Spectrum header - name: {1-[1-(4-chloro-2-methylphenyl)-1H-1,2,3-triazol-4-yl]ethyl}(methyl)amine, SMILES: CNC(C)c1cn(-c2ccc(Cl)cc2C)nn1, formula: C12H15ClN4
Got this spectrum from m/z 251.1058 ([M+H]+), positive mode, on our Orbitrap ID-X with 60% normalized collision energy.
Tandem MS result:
mz,intensity,formula
115.054,10,
117.057,32,
125.015,12,C7H6Cl+
128.062,11,
129.070,11,
142.065,19,
156.081,100,
157.089,48,
